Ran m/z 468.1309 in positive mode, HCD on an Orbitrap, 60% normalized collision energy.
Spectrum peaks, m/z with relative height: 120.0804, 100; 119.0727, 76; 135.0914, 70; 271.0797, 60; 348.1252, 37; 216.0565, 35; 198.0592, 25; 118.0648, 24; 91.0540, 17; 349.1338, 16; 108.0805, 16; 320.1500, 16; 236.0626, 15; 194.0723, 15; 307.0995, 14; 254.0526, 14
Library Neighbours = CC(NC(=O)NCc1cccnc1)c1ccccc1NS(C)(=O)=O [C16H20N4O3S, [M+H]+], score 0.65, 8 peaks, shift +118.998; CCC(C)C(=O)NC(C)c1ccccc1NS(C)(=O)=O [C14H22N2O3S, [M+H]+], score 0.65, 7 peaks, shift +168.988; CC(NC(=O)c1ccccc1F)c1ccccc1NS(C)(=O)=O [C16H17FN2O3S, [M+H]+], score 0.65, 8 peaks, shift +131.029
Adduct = [M+H]+
Formula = C20H20F3N5O3S
Fragments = 348.1252 C19H15FN5O+; 135.0914 C8H11N2+; 120.0804 C8H10N+
Rdbe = 12
Smiles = CN(c1cccc(CNc2nc(Nc3ccc(O)cc3)ncc2C(F)(F)F)c1)S(C)(=O)=O
